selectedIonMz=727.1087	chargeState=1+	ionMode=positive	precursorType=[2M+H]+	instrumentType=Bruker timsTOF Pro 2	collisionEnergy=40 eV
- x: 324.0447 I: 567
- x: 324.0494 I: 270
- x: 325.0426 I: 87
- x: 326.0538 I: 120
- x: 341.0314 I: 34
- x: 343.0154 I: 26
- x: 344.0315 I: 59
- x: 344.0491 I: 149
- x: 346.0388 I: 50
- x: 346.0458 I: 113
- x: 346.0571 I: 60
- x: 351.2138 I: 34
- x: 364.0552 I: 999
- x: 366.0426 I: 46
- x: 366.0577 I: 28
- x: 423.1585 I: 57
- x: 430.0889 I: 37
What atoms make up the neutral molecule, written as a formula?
C13H12F3N3O4S
